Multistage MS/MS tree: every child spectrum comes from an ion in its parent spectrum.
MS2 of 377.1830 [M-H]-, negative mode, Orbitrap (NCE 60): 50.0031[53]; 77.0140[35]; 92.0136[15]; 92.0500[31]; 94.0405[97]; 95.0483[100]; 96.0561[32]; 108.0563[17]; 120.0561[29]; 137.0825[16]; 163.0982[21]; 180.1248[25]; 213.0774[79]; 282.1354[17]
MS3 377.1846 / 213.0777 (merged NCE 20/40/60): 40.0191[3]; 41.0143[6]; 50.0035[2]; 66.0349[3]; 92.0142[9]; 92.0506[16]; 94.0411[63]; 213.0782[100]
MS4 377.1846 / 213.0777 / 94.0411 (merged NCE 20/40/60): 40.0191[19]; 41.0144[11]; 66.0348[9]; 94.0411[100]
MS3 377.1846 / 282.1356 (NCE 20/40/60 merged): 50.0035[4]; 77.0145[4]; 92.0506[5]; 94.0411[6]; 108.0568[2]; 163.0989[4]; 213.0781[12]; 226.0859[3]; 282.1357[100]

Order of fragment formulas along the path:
C19H21N8O-, minus C8H12N4 gives C11H9N4O-, minus C7H5NO gives C4H4N3-
C19H21N8O-, minus C4H5N3 gives C15H16N5O-
Formula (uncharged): C19H22N8O
Which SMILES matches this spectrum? Cc1nc(CN2CCN(c3ccc(C(=O)Nc4ccccc4)nn3)CC2)n[nH]1
